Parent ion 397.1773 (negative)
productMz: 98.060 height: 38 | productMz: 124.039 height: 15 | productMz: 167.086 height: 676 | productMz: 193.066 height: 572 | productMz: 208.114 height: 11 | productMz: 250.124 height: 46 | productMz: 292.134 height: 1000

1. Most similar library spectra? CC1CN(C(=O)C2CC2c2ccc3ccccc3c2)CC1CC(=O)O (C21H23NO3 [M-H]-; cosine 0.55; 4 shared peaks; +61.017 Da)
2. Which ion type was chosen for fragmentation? [M+HCOO]-
3. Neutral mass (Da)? 352.1787
4. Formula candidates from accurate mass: C21H24N2O3 (+1.1 ppm), C16H33ClN2S2 (+4.9 ppm), C11H22F6N6 (-5.4 ppm), C14H29FN4OS2 (+6.9 ppm); 48 CHNOPSFCl formulas within 10 ppm
5. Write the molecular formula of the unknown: C21H24N2O3
6. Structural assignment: NC(=O)CC1(O)CCCN(C(=O)Cc2ccc(-c3ccccc3)cc2)C1
7. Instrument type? Bruker timsTOF Pro 2
8. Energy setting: 40 eV
9. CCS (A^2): 214.6
